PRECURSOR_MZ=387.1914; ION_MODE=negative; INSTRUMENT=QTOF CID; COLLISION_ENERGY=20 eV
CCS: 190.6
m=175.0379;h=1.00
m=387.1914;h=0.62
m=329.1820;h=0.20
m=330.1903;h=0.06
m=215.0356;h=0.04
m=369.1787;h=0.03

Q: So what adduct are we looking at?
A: [M-H]-
Q: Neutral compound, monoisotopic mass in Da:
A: 388.1974
Q: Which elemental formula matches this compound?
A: C19H27F3N2O3
Q: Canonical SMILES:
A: C1C(CNC(=O)COc2ccc(C(F)(F)F)cc2C)OCCN1CC(C)C
